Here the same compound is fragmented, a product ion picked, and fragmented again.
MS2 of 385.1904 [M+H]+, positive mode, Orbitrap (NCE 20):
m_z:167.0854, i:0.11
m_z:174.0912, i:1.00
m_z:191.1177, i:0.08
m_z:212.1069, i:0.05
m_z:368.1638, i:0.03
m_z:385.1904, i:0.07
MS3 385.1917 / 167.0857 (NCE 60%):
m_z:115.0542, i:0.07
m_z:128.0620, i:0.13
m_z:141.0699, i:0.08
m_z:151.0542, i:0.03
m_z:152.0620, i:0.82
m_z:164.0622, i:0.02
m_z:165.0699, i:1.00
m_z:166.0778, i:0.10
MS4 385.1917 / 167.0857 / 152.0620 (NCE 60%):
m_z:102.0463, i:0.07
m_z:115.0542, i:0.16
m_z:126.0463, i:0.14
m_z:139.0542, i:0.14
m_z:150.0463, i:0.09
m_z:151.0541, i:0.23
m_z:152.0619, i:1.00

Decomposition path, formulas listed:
C25H25N2O2+, minus C12H14N2O2 gives C13H11+, minus CH3 gives C12H8+
formula: C25H24N2O2
class: Benzene and substituted derivatives / Diphenylmethanes
smiles: COc1ccc2[nH]cc(CCNC(=O)C(c3ccccc3)c3ccccc3)c2c1
